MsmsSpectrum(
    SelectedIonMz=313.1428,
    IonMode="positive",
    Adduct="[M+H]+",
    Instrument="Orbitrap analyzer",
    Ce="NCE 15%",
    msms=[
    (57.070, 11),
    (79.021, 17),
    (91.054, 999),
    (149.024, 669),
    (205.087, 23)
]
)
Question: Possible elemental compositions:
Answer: C19H20O4 (-2.0 ppm), C11H22ClFN4O3 (-3.0 ppm), C12H20N6O2S (-4.2 ppm); 19 CHNOPSFCl formulas within 5 ppm
Question: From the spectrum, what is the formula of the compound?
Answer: C19H20O4
Question: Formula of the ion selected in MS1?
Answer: C19H21O4+
Question: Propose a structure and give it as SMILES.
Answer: CCCCOC(=O)c1ccccc1C(=O)OCc1ccccc1
Question: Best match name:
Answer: Benzyl butyl phthalate
